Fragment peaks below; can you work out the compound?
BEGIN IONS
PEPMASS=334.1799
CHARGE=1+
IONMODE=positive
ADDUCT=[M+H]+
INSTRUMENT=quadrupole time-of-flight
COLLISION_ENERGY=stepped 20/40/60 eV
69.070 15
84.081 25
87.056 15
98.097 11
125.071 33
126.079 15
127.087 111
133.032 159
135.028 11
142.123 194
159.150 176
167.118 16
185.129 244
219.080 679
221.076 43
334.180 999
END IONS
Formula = C14H27N3O4S
Smiles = C(CNC(=O)NCC1CCS(=O)(=O)C1)N1CC(C)OC(C)C1
